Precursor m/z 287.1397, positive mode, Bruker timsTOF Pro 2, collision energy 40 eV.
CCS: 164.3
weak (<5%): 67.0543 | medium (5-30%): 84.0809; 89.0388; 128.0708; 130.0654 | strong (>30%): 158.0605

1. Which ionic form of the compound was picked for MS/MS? [M+H]+
2. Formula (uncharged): C16H18N2O3
3. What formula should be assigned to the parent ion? C16H19N2O3+
4. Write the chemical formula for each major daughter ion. 158.0605 C10H8NO+, 130.0654 C9H8N+, 84.0809 C5H10N+
5. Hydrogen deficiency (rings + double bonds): 9
6. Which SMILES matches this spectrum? c12ccccc1n(C)c(C(=O)N1CCCC(C(=O)O)C1)c2
